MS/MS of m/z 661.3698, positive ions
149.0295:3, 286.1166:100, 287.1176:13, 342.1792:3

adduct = [2M+Na]+
formula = C17H25N3O3
smiles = Cc1nc(C(=O)N2CC3CCCC3(C(=O)OC(C)(C)C)C2)c[nH]1
name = tert-butyl (3aS,6aR)-2-(2-methyl-1H-imidazole-4-carbonyl)-octahydrocyclopenta[c]pyrrole-3a-carboxylate
instrument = Bruker timsTOF Pro 2
collision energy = 60 eV
ccs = 274.9
